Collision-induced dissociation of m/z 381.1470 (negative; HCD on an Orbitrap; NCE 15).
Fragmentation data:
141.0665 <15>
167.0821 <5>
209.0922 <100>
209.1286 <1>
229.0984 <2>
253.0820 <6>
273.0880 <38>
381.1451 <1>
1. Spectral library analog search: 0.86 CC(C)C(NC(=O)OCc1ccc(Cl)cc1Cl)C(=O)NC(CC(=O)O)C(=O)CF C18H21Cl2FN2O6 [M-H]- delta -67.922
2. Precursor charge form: [M-H]-
3. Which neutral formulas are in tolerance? C14H20ClFN10 (-0.6 ppm), C18H23FN2O6 (+0.7 ppm), C16H28FO7P (-3.6 ppm), C13H24ClF5N4O (-4.2 ppm); 52 CHNOPSFCl formulas within 5 ppm
4. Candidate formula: C18H23FN2O6
5. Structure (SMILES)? O=C(NC(C(=O)NC(CC(=O)O)C(=O)CF)C(C)C)OCc1ccccc1
